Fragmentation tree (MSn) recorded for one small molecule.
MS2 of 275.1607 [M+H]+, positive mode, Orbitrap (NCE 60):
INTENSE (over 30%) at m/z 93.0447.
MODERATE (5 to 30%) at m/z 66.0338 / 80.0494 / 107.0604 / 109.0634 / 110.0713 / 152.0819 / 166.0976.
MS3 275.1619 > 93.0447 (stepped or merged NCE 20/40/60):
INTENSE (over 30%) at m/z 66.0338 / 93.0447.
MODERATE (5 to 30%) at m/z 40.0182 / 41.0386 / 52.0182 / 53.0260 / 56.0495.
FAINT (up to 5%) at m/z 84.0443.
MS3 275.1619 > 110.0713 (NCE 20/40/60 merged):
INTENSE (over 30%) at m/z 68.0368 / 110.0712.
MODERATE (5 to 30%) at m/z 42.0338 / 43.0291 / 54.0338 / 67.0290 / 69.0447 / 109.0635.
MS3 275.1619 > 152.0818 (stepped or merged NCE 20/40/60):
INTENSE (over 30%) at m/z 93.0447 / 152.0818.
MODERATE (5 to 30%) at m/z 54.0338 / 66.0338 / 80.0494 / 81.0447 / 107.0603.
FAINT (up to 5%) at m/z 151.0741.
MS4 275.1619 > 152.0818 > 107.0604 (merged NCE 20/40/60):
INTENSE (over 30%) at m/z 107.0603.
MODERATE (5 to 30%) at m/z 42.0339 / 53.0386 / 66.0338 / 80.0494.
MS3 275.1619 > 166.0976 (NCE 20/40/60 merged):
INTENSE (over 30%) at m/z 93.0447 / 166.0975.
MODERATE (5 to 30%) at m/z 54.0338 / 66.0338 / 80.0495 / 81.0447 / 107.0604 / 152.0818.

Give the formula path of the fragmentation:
C13H19N6O+ -(C8H14N4O)-> C5H5N2+
C13H19N6O+ -(C8H11N3O)-> C5H8N3+
C13H19N6O+ -(C6H9N3)-> C7H10N3O+ -(CH3NO)-> C6H7N2+
C13H19N6O+ -(C5H7N3)-> C8H12N3O+
Q: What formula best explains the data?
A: C13H18N6O
Q: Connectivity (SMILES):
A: COCc1nc(C)cc(N2CC(c3n[nH]c(C)n3)C2)n1
